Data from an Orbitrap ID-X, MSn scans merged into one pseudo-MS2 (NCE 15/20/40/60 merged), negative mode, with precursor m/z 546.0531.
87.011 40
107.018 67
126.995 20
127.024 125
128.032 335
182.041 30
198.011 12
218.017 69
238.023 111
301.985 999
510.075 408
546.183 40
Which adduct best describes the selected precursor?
[M+Cl]-
MolecularFormula:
C24H21ClF3NO4S
Q: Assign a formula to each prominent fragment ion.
510.075 C24H20ClF3NO4S-; 128.032 C6H4F2N-
Class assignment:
Benzenoids > Benzene and substituted derivatives > Sulfanilides
What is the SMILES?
CC(c1ccc(F)cc1CCCC(=O)O)N(c1cc(F)ccc1F)S(=O)(=O)c1ccc(Cl)cc1
